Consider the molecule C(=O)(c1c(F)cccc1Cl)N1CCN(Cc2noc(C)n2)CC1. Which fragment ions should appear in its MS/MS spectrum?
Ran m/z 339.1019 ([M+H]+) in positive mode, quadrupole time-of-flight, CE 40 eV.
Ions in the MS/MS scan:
strong (>30%): 156.9857 [C7H3ClFO+]
medium (5-30%): 200.0278 [C9H8ClFNO+] 226.0435 [C11H10ClFNO+] 255.0700 [C12H13ClFN2O+]
weak (<5%): 98.0842 [C5H10N2+]
